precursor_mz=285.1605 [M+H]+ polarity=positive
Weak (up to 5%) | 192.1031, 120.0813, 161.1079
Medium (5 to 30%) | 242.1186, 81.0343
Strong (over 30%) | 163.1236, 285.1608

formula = C17H20N2O2
precursor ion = C17H21N2O2+
smiles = O=C(CCc1ccco1)N1CCN(c2ccccc2)CC1
name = 3-(furan-2-yl)-1-(4-phenylpiperazin-1-yl)propan-1-one
instrument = Bruker timsTOF Pro 2
collision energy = 20 eV
ccs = 162.8
